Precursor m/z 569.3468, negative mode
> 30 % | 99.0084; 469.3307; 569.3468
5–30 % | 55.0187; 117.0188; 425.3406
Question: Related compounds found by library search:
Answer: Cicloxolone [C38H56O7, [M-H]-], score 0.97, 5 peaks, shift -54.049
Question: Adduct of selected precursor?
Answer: [M-H]-
Question: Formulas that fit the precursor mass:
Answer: C32H56Cl2N2S (-0.1 ppm), C31H50N6S2 (+0.4 ppm), C30H58Cl2FO2P (+0.9 ppm), C34H50O7 (-2.8 ppm), C22H48ClF5N8O (-3.3 ppm); 95 CHNOPSFCl formulas within 5 ppm
Question: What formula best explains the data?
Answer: C34H50O7
Question: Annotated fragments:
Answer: 469.3307 C30H45O4-; 425.3406 C29H45O2-; 117.0188 C4H5O4-; 99.0084 C4H3O3-; 55.0187 C3H3O-
Question: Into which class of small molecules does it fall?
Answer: Triterpenoids
Question: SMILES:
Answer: CC1(C(=O)O)CCC2(C)CCC3(C)C(=CC(=O)C4C5(C)CCC(OC(=O)CCC(=O)O)C(C)(C)C5CCC43C)C2C1
Question: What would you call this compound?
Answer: carbenoxolone
Question: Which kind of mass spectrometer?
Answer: Orbitrap ID-X, MSn scans merged into one pseudo-MS2
Question: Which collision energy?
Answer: NCE 20/40/45/60 merged
